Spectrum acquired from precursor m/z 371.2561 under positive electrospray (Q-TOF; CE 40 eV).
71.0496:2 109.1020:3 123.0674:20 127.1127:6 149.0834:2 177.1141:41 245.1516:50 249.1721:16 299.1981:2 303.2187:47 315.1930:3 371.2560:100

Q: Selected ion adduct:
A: [M+H]+
Q: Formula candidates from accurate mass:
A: C20H30N6O (+1.9 ppm), C16H35FN2O6 (+2.5 ppm), C14H32F2N6O3 (-4.2 ppm), C15H30F4N6 (+5.4 ppm); 27 CHNOPSFCl formulas within 10 ppm
Q: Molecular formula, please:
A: C20H30N6O
Q: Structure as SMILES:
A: CC(C)C1OCCCC1Nc1cc(N2CCC(n3cccn3)CC2)ncn1
